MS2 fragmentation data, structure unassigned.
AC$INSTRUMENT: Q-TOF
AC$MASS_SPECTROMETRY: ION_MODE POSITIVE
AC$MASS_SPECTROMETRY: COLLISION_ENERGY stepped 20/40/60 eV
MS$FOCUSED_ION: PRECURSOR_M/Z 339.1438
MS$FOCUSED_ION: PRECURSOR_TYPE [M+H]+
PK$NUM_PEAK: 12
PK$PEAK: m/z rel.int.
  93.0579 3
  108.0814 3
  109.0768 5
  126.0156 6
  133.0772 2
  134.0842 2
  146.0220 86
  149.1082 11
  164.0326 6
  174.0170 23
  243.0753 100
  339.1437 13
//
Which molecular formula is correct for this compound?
C16H17F3N4O
Structural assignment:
Cc1n[nH]c(C)c1C1CCCN1C(=O)c1ccc(C(F)(F)F)cn1
